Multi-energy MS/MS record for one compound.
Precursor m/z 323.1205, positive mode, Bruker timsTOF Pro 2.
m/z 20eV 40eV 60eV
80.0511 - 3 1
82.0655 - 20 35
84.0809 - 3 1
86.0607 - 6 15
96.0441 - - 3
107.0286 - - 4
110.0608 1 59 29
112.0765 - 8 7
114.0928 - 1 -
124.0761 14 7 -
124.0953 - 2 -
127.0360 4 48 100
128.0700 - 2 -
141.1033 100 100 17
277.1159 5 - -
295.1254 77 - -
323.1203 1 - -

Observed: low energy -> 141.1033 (C7H13N2O+) base peak; high energy -> 127.0360 (C7H5F2+) base peak.
adduct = [M+H-H2O]+
formula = C16H18F2N2O4
smiles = CNC(=O)C1CCC(C(=O)O)N(C(=O)Cc2cccc(F)c2F)C1
